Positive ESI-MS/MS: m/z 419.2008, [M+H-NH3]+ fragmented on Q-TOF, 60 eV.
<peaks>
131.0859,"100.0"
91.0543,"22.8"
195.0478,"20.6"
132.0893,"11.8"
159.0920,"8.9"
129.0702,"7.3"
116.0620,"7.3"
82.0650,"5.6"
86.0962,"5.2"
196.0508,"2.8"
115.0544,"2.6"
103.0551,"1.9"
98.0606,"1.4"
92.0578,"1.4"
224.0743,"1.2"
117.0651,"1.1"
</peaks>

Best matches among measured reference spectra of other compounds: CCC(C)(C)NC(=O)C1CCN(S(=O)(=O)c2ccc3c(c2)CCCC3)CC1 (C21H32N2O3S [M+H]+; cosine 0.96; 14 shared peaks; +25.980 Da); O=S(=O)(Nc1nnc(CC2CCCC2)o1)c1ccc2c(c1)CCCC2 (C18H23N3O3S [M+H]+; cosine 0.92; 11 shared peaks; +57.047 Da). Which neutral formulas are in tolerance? C22H33N3O4S (+2.1 ppm), C22H33F4NOS (-4.2 ppm), C18H33F4NO6 (-9.9 ppm); 107 CHNOPSFCl formulas within 10 ppm. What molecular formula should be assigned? C22H33N3O4S. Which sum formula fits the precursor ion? C22H31N2O4S+. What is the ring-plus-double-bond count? 8. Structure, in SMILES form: C1CCCc2ccc(S(=O)(=O)N3CCC(C(=O)NC(C(N)=O)C(C)(C)C)CC3)cc21. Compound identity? (2S)-3,3-dimethyl-2-{[1-(5,6,7,8-tetrahydronaphthalene-2-sulfonyl)piperidin-4-yl]formamido}butanamide.
